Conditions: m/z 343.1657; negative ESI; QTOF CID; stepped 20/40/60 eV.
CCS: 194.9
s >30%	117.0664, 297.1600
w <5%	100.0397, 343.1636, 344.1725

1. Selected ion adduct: [M+HCOO]-
2. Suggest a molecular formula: C18H22N2O2
3. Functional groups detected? alcohol, urea, benzene ring
4. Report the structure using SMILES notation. CC(O)CNC(=O)NC(Cc1ccccc1)c1ccccc1
5. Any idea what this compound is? 1-(1,2-diphenylethyl)-3-[(2R)-2-hydroxypropyl]urea
